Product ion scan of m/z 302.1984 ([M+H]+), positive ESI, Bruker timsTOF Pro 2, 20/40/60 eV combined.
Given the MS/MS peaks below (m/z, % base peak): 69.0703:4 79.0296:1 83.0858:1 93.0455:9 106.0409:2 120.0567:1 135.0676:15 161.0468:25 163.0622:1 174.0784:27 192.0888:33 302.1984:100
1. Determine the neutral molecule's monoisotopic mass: 301.1903
2. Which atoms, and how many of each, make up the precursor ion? C16H24N5O+
3. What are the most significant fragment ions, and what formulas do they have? 192.0888 C8H10N5O+, 174.0784 C8H8N5+, 161.0468 C7H5N4O+
4. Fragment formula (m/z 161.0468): C7H5N4O+
5. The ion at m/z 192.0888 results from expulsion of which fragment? C8H14
6. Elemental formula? C16H23N5O
7. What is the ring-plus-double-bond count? 8
8. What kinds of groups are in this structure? amide, pyrimidine
9. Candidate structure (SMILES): C1CCCCC1CCN(C)C(=O)c1nc2nccc(C)n2n1
